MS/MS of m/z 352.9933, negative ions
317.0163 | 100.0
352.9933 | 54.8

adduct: [M+Cl]-
neutral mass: 318.0230
candidate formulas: C11H14Cl2F2O4 (+0.6 ppm), C13H10N4O2S2 (-1.9 ppm), C15H11ClN2O2S (+2.9 ppm), C13H7F5N2S (-3.5 ppm), C13H13ClFO4P (+4.7 ppm); 48 CHNOPSFCl formulas within 5 ppm
formula: C15H11ClN2O2S
smiles: s1c(Cl)ccc1C(=O)NCc1cncc(-c2ccoc2)c1
instrument: Orbitrap ID-X
collision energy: NCE 15
